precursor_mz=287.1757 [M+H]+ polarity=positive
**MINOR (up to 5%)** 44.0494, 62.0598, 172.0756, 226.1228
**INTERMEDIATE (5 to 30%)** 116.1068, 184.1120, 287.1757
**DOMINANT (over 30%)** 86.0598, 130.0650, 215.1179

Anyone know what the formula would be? C17H22N2O2
Which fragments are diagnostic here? 130.0650 = indolylmethyl (quinolinium)
Q: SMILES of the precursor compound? c1cccc2c(CCC(=O)NCCOCC(=C)C)c[nH]c12
MS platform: Orbitrap ID-X
CE: NCE 15%
